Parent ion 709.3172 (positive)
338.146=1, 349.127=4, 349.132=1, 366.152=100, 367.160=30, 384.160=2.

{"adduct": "[2M+Na]+", "formula": "C17H21N5O3", "precursor_ion": "C34H42N10NaO6+", "instrument": "Bruker timsTOF Pro 2", "collision_energy": "60 eV", "ccs": "279.0"}
